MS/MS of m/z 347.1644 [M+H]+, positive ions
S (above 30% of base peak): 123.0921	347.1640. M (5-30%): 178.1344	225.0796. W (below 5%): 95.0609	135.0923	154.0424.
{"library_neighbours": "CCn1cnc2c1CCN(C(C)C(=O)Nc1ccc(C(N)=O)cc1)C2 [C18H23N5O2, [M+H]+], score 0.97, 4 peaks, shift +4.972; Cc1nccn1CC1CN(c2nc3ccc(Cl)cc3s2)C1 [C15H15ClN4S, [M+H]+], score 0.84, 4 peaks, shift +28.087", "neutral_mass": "346.1560", "formula": "C18H23ClN4O", "smiles": "CCn1cnc2c1CCN(C(C)C(=O)Nc1cccc(Cl)c1C)C2", "instrument": "Bruker timsTOF Pro 2", "collision_energy": "20 eV", "ccs": "182.2"}
